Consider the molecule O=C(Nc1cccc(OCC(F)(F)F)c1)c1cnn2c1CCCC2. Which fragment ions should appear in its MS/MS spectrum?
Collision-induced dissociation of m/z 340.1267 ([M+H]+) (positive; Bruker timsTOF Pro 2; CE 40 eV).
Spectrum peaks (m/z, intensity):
Large, >30%: 123.093, 149.072, 192.064 [C8H9F3NO+]
Medium, 5-30%: 81.046, 82.066 [C5H8N+], 121.077, 175.038 [C8H6F3O+], 190.049 [C8H7F3NO+], 218.043 [C9H7F3NO2+], 323.101 [C16H14F3N2O2+], 340.128 [C16H17F3N3O2+]
Small, <5%: 94.066, 124.077
Collision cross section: 173.6
